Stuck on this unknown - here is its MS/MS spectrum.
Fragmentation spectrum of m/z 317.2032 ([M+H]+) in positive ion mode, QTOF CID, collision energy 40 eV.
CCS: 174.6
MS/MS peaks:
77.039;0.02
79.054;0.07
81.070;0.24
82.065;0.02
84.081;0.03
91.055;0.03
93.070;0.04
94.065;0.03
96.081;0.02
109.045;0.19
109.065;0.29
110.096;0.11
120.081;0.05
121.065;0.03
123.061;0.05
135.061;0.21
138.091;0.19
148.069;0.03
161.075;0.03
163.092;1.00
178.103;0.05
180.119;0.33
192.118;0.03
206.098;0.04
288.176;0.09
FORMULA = C19H25FN2O
SMILES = C1(c2ccccc2F)CC(C)CN1C(=O)C1CC12CCNCC2
